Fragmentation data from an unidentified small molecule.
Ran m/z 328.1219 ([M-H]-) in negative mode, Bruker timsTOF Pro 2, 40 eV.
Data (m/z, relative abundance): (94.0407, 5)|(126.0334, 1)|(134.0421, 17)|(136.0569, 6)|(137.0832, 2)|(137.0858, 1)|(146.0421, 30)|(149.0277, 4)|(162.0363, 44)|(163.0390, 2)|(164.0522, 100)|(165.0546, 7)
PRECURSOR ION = C16H15FN5O2-
FORMULA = C16H16FN5O2
SMILES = O=C1CC(C(=O)NCCNc2ncccn2)c2ccc(F)cc2N1
NAME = 7-fluoro-2-oxo-N-{2-[(pyrimidin-2-yl)amino]ethyl}-1,2,3,4-tetrahydroquinoline-4-carboxamide
